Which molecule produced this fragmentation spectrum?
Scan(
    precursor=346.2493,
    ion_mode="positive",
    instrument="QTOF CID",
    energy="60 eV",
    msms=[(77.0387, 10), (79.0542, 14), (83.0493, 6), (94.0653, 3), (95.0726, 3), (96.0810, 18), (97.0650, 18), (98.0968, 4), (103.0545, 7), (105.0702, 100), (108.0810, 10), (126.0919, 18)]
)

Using [M+H]+, the arithmetic 346.2493 - 1.0073 gives 345.2420 Da for M.
Within 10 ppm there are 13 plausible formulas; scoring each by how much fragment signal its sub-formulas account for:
C13H31N9S -0.8 ppm, 75%
C20H31N3O2 +1.1 ppm, 99%
C13H28FN9O +5.6 ppm, 96%
C16H27N9 +8.9 ppm, 79%
Fragment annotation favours C20H31N3O2, with a +1.1 ppm error and RDBE of 7.
Interpretation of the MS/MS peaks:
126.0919 C7H12NO+, loss of C13H20N2O
108.0810 C7H10N+, loss of C13H22N2O2
105.0702 C8H9+, loss of C12H23N3O2
103.0545 C8H7+, loss of C12H25N3O2
97.0650 C6H9O+, loss of C14H23N3O
96.0810 C6H10N+, loss of C14H22N2O2
83.0493 C5H7O+, loss of C15H25N3O
79.0542 C6H7+, loss of C14H25N3O2
77.0387 C6H5+, loss of C14H27N3O2; phenyl
Explained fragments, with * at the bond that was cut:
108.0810 *NCc1cccc(*)c1
105.0702 *Cc1cccc(C)c1
103.0545 *Cc1cccc(C)c1
79.0542 *c1cccc(*)c1
Solution: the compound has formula C20H31N3O2 and SMILES Cc1cccc(CNC(=O)CN2CCC(CO)(NCC3CC3)CC2)c1.
